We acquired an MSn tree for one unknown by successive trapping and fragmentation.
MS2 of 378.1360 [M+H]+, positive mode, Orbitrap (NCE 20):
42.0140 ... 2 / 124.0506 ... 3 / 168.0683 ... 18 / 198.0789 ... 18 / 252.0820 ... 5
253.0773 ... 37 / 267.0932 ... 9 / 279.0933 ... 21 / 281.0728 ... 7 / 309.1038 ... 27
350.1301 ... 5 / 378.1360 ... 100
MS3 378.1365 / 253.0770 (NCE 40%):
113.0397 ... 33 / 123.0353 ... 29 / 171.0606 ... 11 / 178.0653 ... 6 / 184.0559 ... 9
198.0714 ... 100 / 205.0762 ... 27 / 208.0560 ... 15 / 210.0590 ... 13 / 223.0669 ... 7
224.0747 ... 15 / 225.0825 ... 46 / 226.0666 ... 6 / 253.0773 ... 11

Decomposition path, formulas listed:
C20H17FN5O2+, minus C5H7N3O gives C15H10FN2O+
Q: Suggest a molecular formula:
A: C20H16FN5O2
Q: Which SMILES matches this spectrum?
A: O=C(CCn1ccnn1)Nc1ccc(Oc2ccc(F)cc2)c2ccncc12
Q: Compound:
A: N-[5-(4-fluorophenoxy)isoquinolin-8-yl]-3-(1H-1,2,3-triazol-1-yl)propanamide
